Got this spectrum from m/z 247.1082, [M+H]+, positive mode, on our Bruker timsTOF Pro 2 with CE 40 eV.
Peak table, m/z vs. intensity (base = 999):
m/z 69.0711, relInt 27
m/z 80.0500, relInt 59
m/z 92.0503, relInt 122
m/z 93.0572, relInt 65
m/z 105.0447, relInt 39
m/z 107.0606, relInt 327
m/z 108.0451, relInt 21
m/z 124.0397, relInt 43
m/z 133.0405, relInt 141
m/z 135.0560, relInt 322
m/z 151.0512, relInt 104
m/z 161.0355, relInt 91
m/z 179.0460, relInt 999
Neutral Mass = 246.1004
Precursor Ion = C13H15N2O3+
Fragments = 179.0460 C8H7N2O3+, 151.0512 C7H7N2O2+, 135.0560 C7H7N2O+, 133.0405 C7H5N2O+, 107.0606 C6H7N2+
Formula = C13H14N2O3
Rdbe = 8
Groups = carboxylic acid, benzene ring, imidazole
Smiles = O=C(O)c1ccc2c(c1)[nH]c(=O)n2C1CCCC1
